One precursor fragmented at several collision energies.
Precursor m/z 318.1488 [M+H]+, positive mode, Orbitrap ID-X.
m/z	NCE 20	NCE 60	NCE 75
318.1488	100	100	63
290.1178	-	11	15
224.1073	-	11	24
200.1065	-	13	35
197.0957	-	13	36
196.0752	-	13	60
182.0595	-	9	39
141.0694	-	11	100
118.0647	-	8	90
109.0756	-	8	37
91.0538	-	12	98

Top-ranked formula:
C21H19NO2
Structural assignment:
O=c1c(-c2ccccc2)c(O)c2c(n1-c1ccccc1)CCCC2
